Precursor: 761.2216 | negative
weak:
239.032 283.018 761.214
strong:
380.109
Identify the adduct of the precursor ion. [2M-H]-
What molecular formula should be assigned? C17H20FN3O4S
Calculate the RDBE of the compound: 9
Structure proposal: Fc1ccc2c(CC(NS(=O)(=O)N3CC4CCC3C4)C(=O)O)c[nH]c2c1
Instrument: Bruker timsTOF Pro 2
Energy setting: 20 eV
Collision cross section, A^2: 265.4
